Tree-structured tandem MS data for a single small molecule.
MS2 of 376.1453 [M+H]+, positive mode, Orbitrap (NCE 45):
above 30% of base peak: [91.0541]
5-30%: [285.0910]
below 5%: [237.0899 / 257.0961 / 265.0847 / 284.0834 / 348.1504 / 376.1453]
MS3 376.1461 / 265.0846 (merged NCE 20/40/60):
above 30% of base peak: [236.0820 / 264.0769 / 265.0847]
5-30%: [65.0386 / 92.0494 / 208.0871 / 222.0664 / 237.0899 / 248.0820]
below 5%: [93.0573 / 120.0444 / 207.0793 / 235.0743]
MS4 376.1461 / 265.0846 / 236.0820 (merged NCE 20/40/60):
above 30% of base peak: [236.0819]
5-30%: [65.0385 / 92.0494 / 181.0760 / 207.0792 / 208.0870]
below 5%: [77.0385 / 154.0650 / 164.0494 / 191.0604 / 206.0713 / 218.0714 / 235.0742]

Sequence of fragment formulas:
C22H19FN3O2+, minus C7H8F gives C15H11N3O2+, minus CHO gives C14H10N3O+
1. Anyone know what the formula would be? C22H18FN3O2
2. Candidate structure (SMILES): c12cc(OCc3ccccc3)ccc1c(Nc1cc(O)c(C)cc1F)ncn2
